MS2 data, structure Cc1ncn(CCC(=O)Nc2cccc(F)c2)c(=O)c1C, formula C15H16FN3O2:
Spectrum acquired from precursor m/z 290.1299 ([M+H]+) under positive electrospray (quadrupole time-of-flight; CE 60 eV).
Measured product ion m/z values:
strong (>30%): 83.029 95.030 [C6H4F+] 110.041 [C6H5FN+] 125.071 [C6H9N2O+]
medium (5-30%): 70.065 74.015 75.023 [C6H3+] 91.054 98.061 112.056 [C6H7FN+] 138.036 [C7H5FNO+] 138.072 [C8H9FN+]
